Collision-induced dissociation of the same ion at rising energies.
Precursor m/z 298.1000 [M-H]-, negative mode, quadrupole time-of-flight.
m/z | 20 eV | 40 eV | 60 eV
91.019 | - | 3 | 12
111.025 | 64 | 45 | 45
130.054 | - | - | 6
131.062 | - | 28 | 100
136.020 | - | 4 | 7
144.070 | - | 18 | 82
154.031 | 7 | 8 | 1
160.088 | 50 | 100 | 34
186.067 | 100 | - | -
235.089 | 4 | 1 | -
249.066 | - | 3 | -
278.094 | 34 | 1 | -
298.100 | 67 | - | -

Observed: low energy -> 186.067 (C10H8N3O-) base peak; high energy -> 131.062 (C8H7N2-) base peak.
For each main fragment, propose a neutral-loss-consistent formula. 278.094 C16H12N3O2-; 186.067 C10H8N3O-; 160.088 C9H10N3-; 144.070 C9H8N2-; 131.062 C8H7N2-; 111.025 C6H4FO-; 91.019 C6H3O-. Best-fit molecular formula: C16H14FN3O2. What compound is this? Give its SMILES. Cc1cccc2[nH]c(CNC(=O)c3ccc(O)cc3F)nc12.
